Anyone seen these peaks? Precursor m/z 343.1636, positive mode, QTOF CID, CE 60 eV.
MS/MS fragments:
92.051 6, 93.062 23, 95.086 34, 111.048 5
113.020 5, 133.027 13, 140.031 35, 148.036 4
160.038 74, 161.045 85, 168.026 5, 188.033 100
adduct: [M+H]+
neutral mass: 342.1555
precursor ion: C17H22F3N2O2+
fragments: 188.033 C8H5F3NO+, 161.045 C7H6F3N+, 160.038 C7H5F3N+
formula: C17H21F3N2O2
rdbe: 7
groups: amide, pyridine, morpholine, trifluoromethyl
smiles: O=C(Cc1cnccc1C(F)(F)F)N1CCOC2(CCCCC2)C1
